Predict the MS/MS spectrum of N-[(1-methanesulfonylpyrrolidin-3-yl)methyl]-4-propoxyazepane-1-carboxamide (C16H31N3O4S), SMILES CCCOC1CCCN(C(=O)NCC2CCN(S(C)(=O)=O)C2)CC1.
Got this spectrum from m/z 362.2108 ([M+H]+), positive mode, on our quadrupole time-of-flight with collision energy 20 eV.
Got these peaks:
large at m/z 142.0872 [C7H12NO2+]; 184.1342 [C10H18NO2+]; 302.1543 [C13H24N3O3S+]; 362.2113 [C16H32N3O4S+].
medium at m/z 98.0974 [C6H12N+]; 130.0868; 158.1548 [C9H20NO+].
small at m/z 124.0765 [C7H10NO+]; 205.0653.
